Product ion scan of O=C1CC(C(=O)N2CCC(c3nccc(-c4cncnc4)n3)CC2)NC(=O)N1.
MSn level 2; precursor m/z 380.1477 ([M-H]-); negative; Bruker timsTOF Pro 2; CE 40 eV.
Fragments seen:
strong (>30%): 139.014 240.125
medium (5-30%): 96.009 111.019 224.094
weak (<5%): 211.097 295.132 309.151 337.144 338.139
Collision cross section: 203.5
